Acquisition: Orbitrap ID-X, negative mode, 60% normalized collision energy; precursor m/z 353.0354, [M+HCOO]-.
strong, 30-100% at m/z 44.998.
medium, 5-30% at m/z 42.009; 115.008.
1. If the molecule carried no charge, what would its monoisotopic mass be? 308.0375
2. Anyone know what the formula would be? C8H8N10S2
3. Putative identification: 3,6-bis[(1-methyl-1H-tetraazol-5-yl)sulfanyl]pyridazine
4. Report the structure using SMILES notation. Cn1nnnc1Sc1ccc(Sc2nnnn2C)nn1
